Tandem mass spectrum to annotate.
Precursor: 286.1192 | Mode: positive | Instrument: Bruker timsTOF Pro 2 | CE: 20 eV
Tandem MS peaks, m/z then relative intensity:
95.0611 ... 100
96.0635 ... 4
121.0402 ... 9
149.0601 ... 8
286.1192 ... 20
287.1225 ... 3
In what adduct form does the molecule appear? [M+H]+
Composition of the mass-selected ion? C15H16N3O3+
Key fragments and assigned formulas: 149.0601 C9H9O2+; 121.0402 C6H5N2O+; 95.0611 C5H7N2+
Proposed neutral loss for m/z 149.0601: C6H7N3O
Neutral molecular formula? C15H15N3O3
Structure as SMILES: c1cnccc1NC(=O)NCc1cccc2c1OCCO2
